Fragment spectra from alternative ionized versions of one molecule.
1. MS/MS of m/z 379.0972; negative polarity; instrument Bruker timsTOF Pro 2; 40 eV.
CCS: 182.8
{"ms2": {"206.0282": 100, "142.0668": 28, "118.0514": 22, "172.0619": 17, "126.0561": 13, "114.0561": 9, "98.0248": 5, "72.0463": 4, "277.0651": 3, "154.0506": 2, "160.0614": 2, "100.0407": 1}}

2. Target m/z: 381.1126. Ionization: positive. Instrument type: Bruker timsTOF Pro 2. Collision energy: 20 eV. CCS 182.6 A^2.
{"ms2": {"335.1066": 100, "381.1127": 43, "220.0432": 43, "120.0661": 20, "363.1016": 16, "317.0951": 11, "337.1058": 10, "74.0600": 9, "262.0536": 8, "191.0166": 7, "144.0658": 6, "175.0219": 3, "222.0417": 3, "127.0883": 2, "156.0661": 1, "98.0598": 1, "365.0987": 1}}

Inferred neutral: 380.1045 from 379.0972 as [M-H]-; 380.1053 from 381.1126 as [M+H]+
What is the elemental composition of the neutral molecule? C17H20N2O6S. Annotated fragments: from the [M-H]- precursor, 206.0282 C10H8NO2S-; 172.0619 C7H10NO4-; 126.0561 C6H8NO2-; 118.0514 C4H8NO3-; 114.0561 C5H8NO2-. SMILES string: c12ccccc1cc(S(=O)(=O)NCCC(=O)NCC(C)(O)C(=O)O)cc2.
